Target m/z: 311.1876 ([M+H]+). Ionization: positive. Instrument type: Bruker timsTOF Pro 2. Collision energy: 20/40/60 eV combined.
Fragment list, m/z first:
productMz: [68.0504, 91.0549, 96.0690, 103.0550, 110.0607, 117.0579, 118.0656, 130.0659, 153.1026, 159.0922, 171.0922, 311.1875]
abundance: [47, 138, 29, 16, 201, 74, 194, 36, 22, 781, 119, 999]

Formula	C18H22N4O
Smiles	Cc1noc(C)c1CN(C)Cc1cnc(C)n1-c1ccccc1
